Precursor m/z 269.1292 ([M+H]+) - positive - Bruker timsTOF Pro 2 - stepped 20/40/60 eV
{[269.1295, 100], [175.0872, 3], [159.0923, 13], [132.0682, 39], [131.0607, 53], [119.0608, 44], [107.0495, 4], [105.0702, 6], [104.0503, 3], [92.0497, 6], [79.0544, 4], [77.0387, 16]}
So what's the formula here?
C16H16N2O2
Give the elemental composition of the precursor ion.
C16H17N2O2+
Identify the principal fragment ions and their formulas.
159.0923 C10H11N2+; 132.0682 C8H8N2+; 131.0607 C8H7N2+; 119.0608 C7H7N2+; 107.0495 C7H7O+; 105.0702 C8H9+; 79.0544 C6H7+; 77.0387 C6H5+
Top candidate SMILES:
OC(COc1ccccc1)Cn1cnc2ccccc21
